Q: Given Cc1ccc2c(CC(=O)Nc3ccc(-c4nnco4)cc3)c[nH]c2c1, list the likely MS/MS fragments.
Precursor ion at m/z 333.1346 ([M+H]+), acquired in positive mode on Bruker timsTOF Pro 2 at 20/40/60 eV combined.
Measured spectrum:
**STRONG (>30%)** 144.0818 [C10H10N+]
**MEDIUM (5-30%)** 120.0454 [C7H6NO+] / 143.0739 [C10H9N+] / 146.0246 / 162.0674 [C8H8N3O+] / 188.0468 [C9H6N3O2+] / 333.1360 [C19H17N4O2+]
**WEAK (<5%)** 115.0554 [C9H7+]
Ion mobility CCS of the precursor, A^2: 187.6
